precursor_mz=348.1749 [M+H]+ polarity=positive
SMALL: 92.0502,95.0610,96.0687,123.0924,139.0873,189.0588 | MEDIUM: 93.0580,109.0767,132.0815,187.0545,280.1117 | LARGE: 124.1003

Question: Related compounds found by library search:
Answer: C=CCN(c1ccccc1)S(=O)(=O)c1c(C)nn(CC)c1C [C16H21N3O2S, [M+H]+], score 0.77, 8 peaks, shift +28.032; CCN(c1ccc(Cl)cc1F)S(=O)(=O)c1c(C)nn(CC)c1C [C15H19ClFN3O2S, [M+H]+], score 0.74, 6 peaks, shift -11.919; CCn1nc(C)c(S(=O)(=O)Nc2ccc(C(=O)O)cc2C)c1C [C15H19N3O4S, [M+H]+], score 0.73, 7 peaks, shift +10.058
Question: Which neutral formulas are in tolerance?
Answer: C18H25N3O2S (+2.5 ppm), C23H22FNO (-2.6 ppm), C14H25N3O7 (-4.7 ppm), C14H29Cl2F2N3 (-8.7 ppm); 50 CHNOPSFCl formulas within 10 ppm
Question: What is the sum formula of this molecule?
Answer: C18H25N3O2S
Question: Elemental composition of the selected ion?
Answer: C18H26N3O2S+
Question: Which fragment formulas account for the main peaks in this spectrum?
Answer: 280.1117 C13H18N3O2S+; 124.1003 C7H12N2+; 93.0580 C6H7N+
Question: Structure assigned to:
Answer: N-cyclopentyl-1-ethyl-3,5-dimethyl-N-phenyl-1H-pyrazole-4-sulfonamide
Question: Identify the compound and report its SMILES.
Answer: CCn1nc(C)c(S(=O)(=O)N(c2ccccc2)C2CCCC2)c1C
Question: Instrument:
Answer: Bruker timsTOF Pro 2
Question: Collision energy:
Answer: 40 eV
Question: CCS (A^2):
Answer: 180.5
